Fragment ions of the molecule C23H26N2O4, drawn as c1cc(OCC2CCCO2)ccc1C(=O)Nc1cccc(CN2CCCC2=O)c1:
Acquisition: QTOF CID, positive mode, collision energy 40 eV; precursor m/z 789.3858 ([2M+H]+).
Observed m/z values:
large (over 30%) | 395.1962 [C23H27N2O4+]
medium (5 to 30%) | 310.1449 [C19H20NO3+]
small (up to 5%) | 159.0795 [C11H11O+]
Collision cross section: 276.7
